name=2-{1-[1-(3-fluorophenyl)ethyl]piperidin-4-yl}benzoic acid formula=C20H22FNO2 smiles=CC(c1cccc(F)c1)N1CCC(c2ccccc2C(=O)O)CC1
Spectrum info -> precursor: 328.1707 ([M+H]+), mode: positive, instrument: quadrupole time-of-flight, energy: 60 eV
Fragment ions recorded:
Product m/z,Height,assignment
170.0970,0.04,
153.0699,0.03,C12H9+
143.0862,0.11,
141.0708,0.03,
128.0628,0.29,
127.0547,0.06,C10H7+
123.0609,0.25,C8H8F+
121.0452,0.03,C8H6F+
117.0705,0.09,
115.0549,0.10,
103.0547,1.00,C8H7+
102.0469,0.04,C8H6+
97.0450,0.03,C6H6F+
95.0300,0.03,C6H4F+
91.0550,0.04,
77.0395,0.42,
